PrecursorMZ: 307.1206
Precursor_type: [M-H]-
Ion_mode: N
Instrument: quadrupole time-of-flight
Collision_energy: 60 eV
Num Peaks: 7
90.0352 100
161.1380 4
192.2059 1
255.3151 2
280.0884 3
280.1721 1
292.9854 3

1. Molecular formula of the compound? C17H16N4O2
2. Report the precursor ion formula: C17H15N4O2-
3. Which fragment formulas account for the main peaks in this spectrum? 90.0352 C6H4N-
4. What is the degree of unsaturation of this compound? 12
5. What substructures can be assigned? amide; benzene ring; furan
6. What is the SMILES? c1(-c2nc(C3CC3)n[nH]2)cccc(NC(=O)c2occc2C)c1
